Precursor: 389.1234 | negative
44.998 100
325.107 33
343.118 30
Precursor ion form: [M+HCOO]-. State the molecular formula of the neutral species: C19H20O6. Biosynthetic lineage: Terpenoids > Diterpenoids. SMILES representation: CC1CC2OC(=O)C3=C2C(CCC3O)C12CC(c1ccoc1)OC2=O. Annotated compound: Teuflidin. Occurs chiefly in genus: Teucrium. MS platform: Orbitrap ID-X. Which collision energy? merged NCE 15/20/60.
